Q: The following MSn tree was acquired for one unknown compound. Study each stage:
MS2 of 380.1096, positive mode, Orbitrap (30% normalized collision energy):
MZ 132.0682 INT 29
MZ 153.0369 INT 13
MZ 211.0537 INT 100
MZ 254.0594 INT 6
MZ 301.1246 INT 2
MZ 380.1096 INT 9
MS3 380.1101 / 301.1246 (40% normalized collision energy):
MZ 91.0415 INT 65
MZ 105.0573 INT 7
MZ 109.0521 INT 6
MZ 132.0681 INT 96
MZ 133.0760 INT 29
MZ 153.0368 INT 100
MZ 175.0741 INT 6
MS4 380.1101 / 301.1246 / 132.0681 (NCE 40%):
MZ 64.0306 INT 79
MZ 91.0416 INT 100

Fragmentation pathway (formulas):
C17H22N3O3S2+, minus CH3O2S gives C16H19N3OS+, minus C8H11NOS gives C8H8N2+
Q: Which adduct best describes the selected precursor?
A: [M+H]+
Q: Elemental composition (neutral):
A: C17H21N3O3S2
Q: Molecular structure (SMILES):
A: CCCc1cc(C(=O)NN=C(C)c2ccc(NS(C)(=O)=O)cc2)cs1
